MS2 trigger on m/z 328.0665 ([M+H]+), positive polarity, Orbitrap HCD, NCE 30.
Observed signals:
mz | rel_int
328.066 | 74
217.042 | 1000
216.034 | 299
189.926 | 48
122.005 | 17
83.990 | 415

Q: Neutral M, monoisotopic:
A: 327.0590
Q: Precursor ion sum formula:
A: C15H11FN5OS+
Q: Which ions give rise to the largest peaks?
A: 217.042 C9H7N5S+; 216.034 C9H6N5S+
Q: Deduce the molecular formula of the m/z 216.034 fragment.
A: C9H6N5S+
Q: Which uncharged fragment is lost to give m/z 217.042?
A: C6H4FO
Q: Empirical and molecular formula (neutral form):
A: C15H10FN5OS
Q: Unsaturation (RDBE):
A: 13
Q: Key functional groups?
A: benzene ring, pyridine, aryl fluoride
Q: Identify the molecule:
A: 4-fluorophenyl [6-(3-pyridinyl)[1,2,4]triazolo[3,4-b][1,3,4]thiadiazol-3-yl]methyl ether
Q: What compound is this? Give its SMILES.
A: c1cc(F)ccc1OCc1nnc2sc(-c3cccnc3)nn12
